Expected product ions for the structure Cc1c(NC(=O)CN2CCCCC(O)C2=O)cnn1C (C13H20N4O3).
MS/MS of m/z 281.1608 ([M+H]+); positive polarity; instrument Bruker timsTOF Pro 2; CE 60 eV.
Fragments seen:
(67.0552 7) | (70.0659 29) | (77.0389 6) |
(80.0503 6) | (81.0456 6) | (83.0606 7) |
(85.0653 100) | (86.0964 8) | (93.0450 7) |
(95.0610 38) | (96.0813 51) | (97.0766 8) |
(110.0728 12) | (114.0920 71) | (124.0877 22) |
(138.0666 26)
